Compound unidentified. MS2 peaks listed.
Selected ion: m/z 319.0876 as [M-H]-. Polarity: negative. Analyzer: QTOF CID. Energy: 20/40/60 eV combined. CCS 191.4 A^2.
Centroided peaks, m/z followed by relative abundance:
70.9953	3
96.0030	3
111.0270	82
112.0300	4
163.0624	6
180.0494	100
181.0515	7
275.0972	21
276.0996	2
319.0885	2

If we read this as [M-H]-, the neutral should be 319.0876 + 1.0073 = 320.0949 Da.
Accurate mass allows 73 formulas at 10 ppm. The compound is C14H16N4O3S (+1.8 ppm, 9 rings plus double bonds).
Fragment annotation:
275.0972 C13H15N4OS-, loss of carbon dioxide (CO2)
180.0494 C9H10NOS-, loss of C5H5N3O2
163.0624 C7H7N4O-, loss of C7H8O2S
111.0270 C6H7S-, loss of C8H8N4O3
96.0030 C5H4S-, loss of C9H11N4O3
We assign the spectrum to 7-(4,5-dimethylthiophene-2-carbonyl)-3-methyl-5H,6H,7H,8H-[1,2,4]triazolo[4,3-a]pyrazine-6-carboxylic acid, formula C14H16N4O3S, SMILES C1C(C(=O)O)N(C(=O)c2cc(C)c(C)s2)Cc2nnc(C)n21.
